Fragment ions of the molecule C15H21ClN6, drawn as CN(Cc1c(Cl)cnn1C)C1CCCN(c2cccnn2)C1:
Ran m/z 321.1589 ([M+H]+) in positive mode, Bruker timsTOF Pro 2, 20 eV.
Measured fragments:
129.022 [17] 162.103 [92] 191.130 [5] 293.153 [2] 321.159 [100]
